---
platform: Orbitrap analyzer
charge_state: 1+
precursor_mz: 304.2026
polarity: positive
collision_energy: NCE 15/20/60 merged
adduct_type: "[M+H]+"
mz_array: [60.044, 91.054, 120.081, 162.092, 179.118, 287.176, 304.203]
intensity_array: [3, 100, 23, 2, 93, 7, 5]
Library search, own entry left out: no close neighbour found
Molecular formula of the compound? C17H25N3O2
Which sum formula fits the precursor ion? C17H26N3O2+
Note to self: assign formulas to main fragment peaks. 179.118 C10H15N2O+; 120.081 C8H10N+; 91.054 C7H7+
Diagnostic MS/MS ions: 91.054 = benzyl/tropylium
Deduced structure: O=C(N)CCN(Cc1ccccc1)C(=O)NC1CCCCC1
